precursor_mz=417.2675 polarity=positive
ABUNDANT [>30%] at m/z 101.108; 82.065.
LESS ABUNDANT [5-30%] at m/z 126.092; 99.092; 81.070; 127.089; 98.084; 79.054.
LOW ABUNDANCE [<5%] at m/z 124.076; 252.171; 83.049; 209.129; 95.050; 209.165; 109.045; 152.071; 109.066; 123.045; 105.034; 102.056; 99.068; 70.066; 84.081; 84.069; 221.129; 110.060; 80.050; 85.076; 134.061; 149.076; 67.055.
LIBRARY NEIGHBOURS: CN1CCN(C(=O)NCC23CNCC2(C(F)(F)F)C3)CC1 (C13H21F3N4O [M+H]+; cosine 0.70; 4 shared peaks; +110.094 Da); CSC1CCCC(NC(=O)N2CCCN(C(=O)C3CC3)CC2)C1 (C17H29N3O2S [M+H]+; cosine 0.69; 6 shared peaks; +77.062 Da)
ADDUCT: [M+H]+
FORMULA: C23H33FN4O2
PRECURSOR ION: C23H34FN4O2+
SMILES: C1(NC(=O)N2CCC(CC(=O)N3CCN(C)CC3)CC2)CC(c2cccc(F)c2)C1
NAME: 4-[2-(4-methylpiperazin-1-yl)-2-oxoethyl]-N-[(1r,3r)-3-(3-fluorophenyl)cyclobutyl]piperidine-1-carboxamide
INSTRUMENT: Bruker timsTOF Pro 2
COLLISION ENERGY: 60 eV
CCS: 196.8
